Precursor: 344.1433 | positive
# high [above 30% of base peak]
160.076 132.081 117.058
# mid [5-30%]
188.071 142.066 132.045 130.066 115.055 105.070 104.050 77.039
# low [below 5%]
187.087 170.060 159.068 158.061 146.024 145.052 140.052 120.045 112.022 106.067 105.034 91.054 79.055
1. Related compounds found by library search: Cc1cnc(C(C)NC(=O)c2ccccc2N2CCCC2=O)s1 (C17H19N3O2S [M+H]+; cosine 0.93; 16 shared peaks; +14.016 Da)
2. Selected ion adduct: [M+H]+
3. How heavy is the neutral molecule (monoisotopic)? 343.1354
4. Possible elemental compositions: C18H21N3O2S (+1.7 ppm), C11H18FN9OS (+6.2 ppm), C10H19F6N3O3 (+8.6 ppm), C13H19F2N7S (-8.9 ppm); 59 CHNOPSFCl formulas within 10 ppm
5. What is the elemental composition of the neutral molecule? C18H21N3O2S
6. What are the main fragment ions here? 188.071 C11H10NO2+; 160.076 C10H10NO+; 132.081 C9H10N+; 130.066 C9H8N+; 117.058 C8H7N+
7. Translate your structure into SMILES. CCC(NC(=O)c1ccccc1N1CCCC1=O)c1nc(C)cs1
8. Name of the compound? N-[1-(4-methyl-1,3-thiazol-2-yl)propyl]-2-(2-oxopyrrolidin-1-yl)benzamide
9. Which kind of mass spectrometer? Bruker timsTOF Pro 2
10. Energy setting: 60 eV
11. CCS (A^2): 175.4
